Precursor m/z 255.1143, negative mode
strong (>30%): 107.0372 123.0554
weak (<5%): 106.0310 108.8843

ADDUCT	[M-H]-
CANDIDATE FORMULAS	C15H16N2O2 (+1.6 ppm), C12H17FN2O3 (-2.9 ppm), C12H20ClF3 (+4.0 ppm), C14H21ClO2 (-5.6 ppm); 18 CHNOPSFCl formulas within 10 ppm
FORMULA	C15H16N2O2
FRAGMENTS	123.0554 C6H7N2O-; 107.0372 C6H5NO-; 106.0310 C6H4NO-
RDBE	9
SMILES	Cc1cccc(CC(=O)NCc2ncccc2O)c1
INSTRUMENT	Bruker timsTOF Pro 2
COLLISION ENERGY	40 eV
CCS	162.7
